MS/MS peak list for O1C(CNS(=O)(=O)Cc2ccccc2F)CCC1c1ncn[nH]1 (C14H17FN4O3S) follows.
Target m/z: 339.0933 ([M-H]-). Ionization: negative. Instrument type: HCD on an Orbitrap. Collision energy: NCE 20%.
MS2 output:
108.0570 / 3 <C5H6N3-> | 167.0939 / 100 <C7H11N4O-> | 168.0126 / 8 <C7H6NO2S-> | 173.0080 / 2 <C7H6FO2S-> | 188.0187 / 2 <C7H7FNO2S-> | 230.0293 / 5 <C9H9FNO3S-> | 255.1253 / 7 | 271.1201 / 3 | 275.1313 / 2 | 319.0871 / 5 <C14H15N4O3S-> | 339.0932 / 64 <C14H16FN4O3S->
